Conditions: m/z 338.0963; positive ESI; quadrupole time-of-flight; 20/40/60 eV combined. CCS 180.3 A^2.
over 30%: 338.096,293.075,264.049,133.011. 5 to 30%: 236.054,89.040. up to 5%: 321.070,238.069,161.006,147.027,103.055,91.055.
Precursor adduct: [M+H]+. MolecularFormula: C18H15N3O2S. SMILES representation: NC(=O)CNC(=O)c1sc(-c2ccccc2)nc1-c1ccccc1. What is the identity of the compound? 2-[(2,4-diphenyl-1,3-thiazol-5-yl)formamido]acetamide.
